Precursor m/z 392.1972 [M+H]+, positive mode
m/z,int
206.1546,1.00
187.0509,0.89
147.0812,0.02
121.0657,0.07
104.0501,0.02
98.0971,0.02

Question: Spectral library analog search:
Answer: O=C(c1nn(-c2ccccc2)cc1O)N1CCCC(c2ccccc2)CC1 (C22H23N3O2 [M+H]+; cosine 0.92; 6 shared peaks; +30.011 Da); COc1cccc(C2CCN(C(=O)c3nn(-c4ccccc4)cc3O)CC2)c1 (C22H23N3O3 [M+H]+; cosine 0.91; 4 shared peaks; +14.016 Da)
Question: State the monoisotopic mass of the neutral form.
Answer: 391.1896
Question: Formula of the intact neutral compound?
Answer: C23H25N3O3
Question: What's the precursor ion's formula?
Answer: C23H26N3O3+
Question: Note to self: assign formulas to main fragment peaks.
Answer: 206.1546 C13H20NO+, 187.0509 C10H7N2O2+, 121.0657 C8H9O+
Question: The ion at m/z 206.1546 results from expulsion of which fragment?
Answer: C10H6N2O2
Question: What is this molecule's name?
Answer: 3-{4-[(2-methoxyphenyl)methyl]piperidine-1-carbonyl}-1-phenyl-1H-pyrazol-4-ol
Question: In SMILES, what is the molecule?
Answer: COc1ccccc1CC1CCN(C(=O)c2nn(-c3ccccc3)cc2O)CC1
Question: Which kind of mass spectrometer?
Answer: Bruker timsTOF Pro 2
Question: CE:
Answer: 40 eV
Question: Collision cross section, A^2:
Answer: 202.3
